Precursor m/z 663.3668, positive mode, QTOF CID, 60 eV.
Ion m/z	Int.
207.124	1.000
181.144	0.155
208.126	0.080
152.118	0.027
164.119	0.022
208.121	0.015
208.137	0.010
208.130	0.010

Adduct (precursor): [2M+H]+. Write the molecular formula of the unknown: C17H22FN5O. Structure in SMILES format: O=C(NCCc1nnc2n1CCCCC2)NCc1ccc(F)cc1.
